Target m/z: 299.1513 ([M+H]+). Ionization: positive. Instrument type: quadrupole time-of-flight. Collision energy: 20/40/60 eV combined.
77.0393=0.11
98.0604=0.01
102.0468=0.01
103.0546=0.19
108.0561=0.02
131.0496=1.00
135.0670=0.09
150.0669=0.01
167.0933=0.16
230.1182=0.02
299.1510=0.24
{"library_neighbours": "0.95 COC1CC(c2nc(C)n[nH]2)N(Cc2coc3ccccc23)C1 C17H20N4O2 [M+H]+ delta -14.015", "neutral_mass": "298.1430", "candidate_formulas": "C16H18N4O2 (+3.5 ppm), C16H26OS2 (+5.1 ppm), C8H22N6O4S (+5.7 ppm); 29 CHNOPSFCl formulas within 10 ppm", "formula": "C16H18N4O2", "smiles": "COC1CC(c2ncn[nH]2)N(Cc2coc3ccccc23)C1", "name": "5-[(2S,4R)-1-[(1-benzofuran-3-yl)methyl]-4-methoxypyrrolidin-2-yl]-1H-1,2,4-triazole"}
